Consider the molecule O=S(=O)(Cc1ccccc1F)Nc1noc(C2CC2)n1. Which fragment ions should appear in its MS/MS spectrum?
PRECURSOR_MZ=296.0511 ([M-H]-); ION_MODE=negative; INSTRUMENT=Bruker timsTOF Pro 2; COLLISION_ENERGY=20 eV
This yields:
mz,intensity,formula
173.0077,100,C7H6FO2S-
296.0510,62,C12H11FN3O3S-
109.0455,25,C7H6F-
213.0133,17,
123.0444,16,
63.9622,3,O2S-
